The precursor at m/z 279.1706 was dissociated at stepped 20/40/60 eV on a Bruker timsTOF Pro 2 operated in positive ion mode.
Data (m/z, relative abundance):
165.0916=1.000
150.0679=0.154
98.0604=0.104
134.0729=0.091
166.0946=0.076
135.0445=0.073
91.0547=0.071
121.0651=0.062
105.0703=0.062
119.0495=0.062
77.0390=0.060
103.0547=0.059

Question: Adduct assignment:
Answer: [M+H]+
Question: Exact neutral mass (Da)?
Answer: 278.1630
Question: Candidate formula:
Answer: C15H22N2O3
Question: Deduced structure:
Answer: C(=O)(NC(C)c1ccc(OC)c(OC)c1)N1CCCC1
